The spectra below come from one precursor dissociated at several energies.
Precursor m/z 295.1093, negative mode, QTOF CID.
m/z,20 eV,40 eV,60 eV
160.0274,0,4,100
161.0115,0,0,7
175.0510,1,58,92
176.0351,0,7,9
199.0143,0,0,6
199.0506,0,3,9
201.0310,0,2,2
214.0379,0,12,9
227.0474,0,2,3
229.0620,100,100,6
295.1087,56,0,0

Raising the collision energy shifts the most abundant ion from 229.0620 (C12H9N2O3-) to 160.0274 (C8H4N2O2-).
1. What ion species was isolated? [M-H]-
2. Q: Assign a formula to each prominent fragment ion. 229.0620 C12H9N2O3-, 214.0379 C11H6N2O3-, 175.0510 C9H7N2O2-, 160.0274 C8H4N2O2-
3. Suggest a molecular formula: C17H16N2O3
4. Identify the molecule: N-(2-methyl-1,3-dioxo-2,3-dihydro-1H-isoindol-5-yl)bicyclo[2.2.1]hept-5-ene-2-carboxamide
5. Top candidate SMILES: CN1C(=O)c2ccc(NC(=O)C3CC4C=CC3C4)cc2C1=O
